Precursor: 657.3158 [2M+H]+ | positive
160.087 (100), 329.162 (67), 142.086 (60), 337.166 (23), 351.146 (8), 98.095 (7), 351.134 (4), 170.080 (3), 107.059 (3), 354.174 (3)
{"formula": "C17H20N4O3", "fragments": "329.162 C17H21N4O3+, 160.087 C9H10N3+, 142.086 C7H12NO2+, 98.095 C6H12N+", "smiles": "COC(=O)NC1(C(=O)Nc2ccc(-c3cc[nH]n3)cc2)CCCC1", "instrument": "Bruker timsTOF Pro 2", "collision_energy": "20/40/60 eV combined", "ccs": "258.4"}
